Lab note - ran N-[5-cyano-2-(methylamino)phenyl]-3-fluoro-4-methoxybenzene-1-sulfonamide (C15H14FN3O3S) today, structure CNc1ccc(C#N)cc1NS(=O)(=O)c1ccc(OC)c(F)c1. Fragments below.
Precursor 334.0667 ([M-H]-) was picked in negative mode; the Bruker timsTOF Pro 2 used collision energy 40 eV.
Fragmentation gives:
big peaks [>30%]: 125.0411, 189.0023
mid-size peaks [5-30%]: 105.0341, 110.0170, 126.0125, 173.9792
